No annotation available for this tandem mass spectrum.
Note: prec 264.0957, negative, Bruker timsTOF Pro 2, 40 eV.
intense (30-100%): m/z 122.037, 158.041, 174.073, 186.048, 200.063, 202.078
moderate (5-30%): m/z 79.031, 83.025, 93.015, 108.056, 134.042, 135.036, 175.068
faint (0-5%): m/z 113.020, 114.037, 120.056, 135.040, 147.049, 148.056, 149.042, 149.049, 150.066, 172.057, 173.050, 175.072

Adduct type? [M-H]-. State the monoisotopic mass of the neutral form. 265.1027. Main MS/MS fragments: 202.078 C11H9FN3-; 200.063 C11H7FN3-; 186.048 C10H5FN3-; 174.073 C11H9FN-; 122.037 C5H4N3O-. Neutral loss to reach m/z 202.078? C2H3FO. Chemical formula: C13H13F2N3O. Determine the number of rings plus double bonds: 8. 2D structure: c1(F)ccc(F)cc1Cn1ncc(C)c1NC(C)=O.
